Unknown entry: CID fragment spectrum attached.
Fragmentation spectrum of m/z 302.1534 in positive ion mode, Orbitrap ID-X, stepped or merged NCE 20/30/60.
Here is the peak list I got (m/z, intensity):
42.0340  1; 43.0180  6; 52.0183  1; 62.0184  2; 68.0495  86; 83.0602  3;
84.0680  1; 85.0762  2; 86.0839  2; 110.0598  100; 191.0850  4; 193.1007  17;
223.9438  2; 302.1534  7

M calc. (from [M+H]+): 302.1534 - 1.0073 = 301.1461 Da
Formula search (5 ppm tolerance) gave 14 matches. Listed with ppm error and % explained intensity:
C13H23N3O3S +0.4 ppm, 99%
C11H17F2N7O -0.5 ppm, 98%
C21H19NO -1.8 ppm, 86%
C8H18F3N7O2 -4.3 ppm, 52%
For C13H23N3O3S, m/z 62.0184 corresponds to C2H6S+; C11H17F2N7O offers no such fragment.
C13H23N3O3S (+0.4 ppm, RDBE 4) gives the best fit to the product ions.
Fragment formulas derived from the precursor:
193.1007 C7H17N2O2S+, loss of C6H7NO
191.0850 C7H15N2O2S+, loss of C6H9NO
110.0598 C6H8NO+, loss of C7H16N2O2S
68.0495 C4H6N+, loss of C9H18N2O3S
Record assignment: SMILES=CCCS(=O)(=O)N1CCN(Cc2c(C)noc2C)CC1; formula=C13H23N3O3S
